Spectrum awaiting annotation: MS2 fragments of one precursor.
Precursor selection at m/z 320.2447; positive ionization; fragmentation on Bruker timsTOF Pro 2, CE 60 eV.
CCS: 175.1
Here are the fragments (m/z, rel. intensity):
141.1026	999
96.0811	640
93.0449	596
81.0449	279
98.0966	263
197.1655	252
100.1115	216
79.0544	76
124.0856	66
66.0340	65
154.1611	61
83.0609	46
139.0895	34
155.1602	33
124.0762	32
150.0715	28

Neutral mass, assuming [M+H]+: 320.2447 - 1.0073 = 319.2374 Da.
Neutral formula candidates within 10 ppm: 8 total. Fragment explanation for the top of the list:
C17H29N5O +0.7 ppm, 96%
C14H30FN5O2 -2.9 ppm, 68%
C15H34N3O2P -4.5 ppm, 68%
C14H33N5OS -9.9 ppm, 69%
Selected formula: C17H29N5O (error +0.7 ppm, RDBE 6).
Assign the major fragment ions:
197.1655 C11H21N2O+, loss of C6H9N3
141.1026 C7H13N2O+, loss of C10H17N3
100.1115 C6H14N+, loss of C11H16N4O
98.0966 C6H12N+, loss of C11H18N4O
96.0811 C6H10N+, loss of C11H20N4O
93.0449 C5H5N2+, loss of C12H25N3O
81.0449 C4H5N2+, loss of C13H25N3O
Putative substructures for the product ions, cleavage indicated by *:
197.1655 *C(=O)NCC1CCCN(CC(C)C)C1
141.1026 *C(=O)NCC1CCCN(*)C1
93.0449 *Cc1cnccn1
81.0449 *c1cnccn1
Structure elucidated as CC(C)CN1CCCC(CNC(=O)N(C)Cc2cnccn2)C1; its formula is C17H29N5O.
